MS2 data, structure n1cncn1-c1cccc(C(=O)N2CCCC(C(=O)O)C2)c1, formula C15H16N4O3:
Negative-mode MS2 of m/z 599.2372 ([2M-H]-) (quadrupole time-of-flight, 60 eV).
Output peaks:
68.0246 = 0.03, 117.0450 = 0.05, 144.0567 = 0.37, 255.1256 = 1.00, 299.1154 = 0.15
